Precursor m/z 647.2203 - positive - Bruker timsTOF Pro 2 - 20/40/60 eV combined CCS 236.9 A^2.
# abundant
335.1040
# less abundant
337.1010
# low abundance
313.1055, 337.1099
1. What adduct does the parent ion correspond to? [2M+Na]+
2. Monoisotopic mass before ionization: 312.1144
3. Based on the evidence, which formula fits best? C14H20N2O4S
4. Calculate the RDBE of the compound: 6
